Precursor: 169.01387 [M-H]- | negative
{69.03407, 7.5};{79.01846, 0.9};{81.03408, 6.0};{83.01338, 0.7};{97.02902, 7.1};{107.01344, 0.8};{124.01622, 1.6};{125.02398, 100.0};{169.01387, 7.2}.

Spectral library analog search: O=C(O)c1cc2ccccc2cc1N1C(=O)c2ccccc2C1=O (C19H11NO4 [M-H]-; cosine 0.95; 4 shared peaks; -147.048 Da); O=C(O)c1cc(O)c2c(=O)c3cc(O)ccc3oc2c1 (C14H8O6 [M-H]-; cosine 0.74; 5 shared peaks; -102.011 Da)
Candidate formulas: C5H8F2O2S (-0.9 ppm), C7H6O5 (-2.2 ppm)
Suggest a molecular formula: C7H6O5
Identify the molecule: Gallic acid
Inferred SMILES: O=C(O)c1cc(O)c(O)c(O)c1
Instrument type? Orbitrap ID-X
Collision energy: NCE 30%
